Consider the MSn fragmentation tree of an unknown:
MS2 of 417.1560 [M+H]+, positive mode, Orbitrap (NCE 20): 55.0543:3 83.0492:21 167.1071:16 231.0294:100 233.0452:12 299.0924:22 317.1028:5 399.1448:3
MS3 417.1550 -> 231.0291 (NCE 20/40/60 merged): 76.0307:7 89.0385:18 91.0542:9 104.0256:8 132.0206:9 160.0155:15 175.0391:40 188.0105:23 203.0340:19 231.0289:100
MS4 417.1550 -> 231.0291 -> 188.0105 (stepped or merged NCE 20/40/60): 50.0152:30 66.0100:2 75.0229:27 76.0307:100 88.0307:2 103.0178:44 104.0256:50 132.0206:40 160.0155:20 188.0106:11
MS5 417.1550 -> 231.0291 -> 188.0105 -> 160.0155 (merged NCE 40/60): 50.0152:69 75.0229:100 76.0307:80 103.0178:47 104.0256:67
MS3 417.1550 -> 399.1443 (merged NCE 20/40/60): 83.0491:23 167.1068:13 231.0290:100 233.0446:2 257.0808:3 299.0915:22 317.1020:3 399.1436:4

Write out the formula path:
C22H25O8+ -(C10H18O3)-> C12H7O5+ -(C2H3O)-> C10H4O4+ -(CO)-> C9H4O3+
C22H25O8+ -(H2O)-> C22H23O7+
FORMULA: C22H24O8
CLASS: Phenylpropanoids and polyketides > Coumarins and derivatives > Furanocoumarins
SMILES: CC=C(C)C(=O)OC(COc1c2occc2c(OC)c2ccc(=O)oc12)C(C)(C)O
NAME: [3-Hydroxy-1-(4-methoxy-7-oxofuro[3,2-g]chromen-9-yl)oxy-3-methylbutan-2-yl] (E)-2-methylbut-2-enoate
